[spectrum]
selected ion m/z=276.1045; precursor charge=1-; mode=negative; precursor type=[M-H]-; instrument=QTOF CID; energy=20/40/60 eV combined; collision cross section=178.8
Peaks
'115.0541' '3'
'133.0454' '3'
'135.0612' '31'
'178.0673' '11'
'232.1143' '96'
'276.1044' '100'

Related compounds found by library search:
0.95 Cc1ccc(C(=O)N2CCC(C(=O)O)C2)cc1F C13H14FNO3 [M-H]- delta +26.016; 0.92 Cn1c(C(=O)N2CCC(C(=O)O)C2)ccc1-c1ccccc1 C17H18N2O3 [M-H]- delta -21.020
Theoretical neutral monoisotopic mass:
277.1114
Possible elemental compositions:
C15H16FNO3 (+1.3 ppm), C12H17F2NO4 (-2.8 ppm), C15H19NO2S (-6.8 ppm), C13H16ClN5 (+8.5 ppm); 21 CHNOPSFCl formulas within 10 ppm
Empirical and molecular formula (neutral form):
C15H16FNO3
Precursor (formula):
C15H15FNO3-
Neutral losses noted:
CO2 (carbon dioxide) to 232.1143
Structure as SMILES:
C1C(C(=O)O)CCN1C(=O)C1CC1c1cccc(F)c1
